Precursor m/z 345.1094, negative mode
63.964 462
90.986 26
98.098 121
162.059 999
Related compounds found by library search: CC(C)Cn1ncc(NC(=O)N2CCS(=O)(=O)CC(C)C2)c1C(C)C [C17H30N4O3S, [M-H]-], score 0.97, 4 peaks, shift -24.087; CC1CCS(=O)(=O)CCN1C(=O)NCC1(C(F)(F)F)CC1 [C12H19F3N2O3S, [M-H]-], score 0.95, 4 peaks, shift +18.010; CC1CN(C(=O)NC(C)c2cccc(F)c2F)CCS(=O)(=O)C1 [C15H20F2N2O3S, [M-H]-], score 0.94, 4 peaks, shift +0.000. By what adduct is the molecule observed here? [M-H]-. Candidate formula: C15H20F2N2O3S. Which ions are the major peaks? 162.059 C6H12NO2S-; 98.098 C6H12N-; 63.964 O2S-. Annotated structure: Cc1cc(F)c(CNC(=O)N2CCS(=O)(=O)CCC2C)c(F)c1. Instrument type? Bruker timsTOF Pro 2. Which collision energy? 40 eV. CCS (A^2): 176.6.
